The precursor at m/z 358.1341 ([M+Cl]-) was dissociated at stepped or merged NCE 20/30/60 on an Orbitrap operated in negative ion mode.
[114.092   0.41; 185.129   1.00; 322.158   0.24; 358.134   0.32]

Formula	C16H22FN3O3
Precursor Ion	C16H22ClFN3O3-
Fragments	322.158 C16H21FN3O3-, 185.129 C9H17N2O2-
Rdbe	7
Groups	urea; carbamate; benzene ring; aryl fluoride
Smiles	CCNC(=O)NC1CCCC(OC(=O)Nc2ccc(F)cc2)C1
